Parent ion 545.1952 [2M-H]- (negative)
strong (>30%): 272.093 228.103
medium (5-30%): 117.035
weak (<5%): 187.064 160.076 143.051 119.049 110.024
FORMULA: C15H15NO4
SMILES: CC(NC(=O)C1CC1C(=O)O)c1cc2ccccc2o1
NAME: 2-{[1-(1-benzofuran-2-yl)ethyl]carbamoyl}cyclopropane-1-carboxylic acid
INSTRUMENT: Bruker timsTOF Pro 2
COLLISION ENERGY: 20/40/60 eV combined
CCS: 227.7
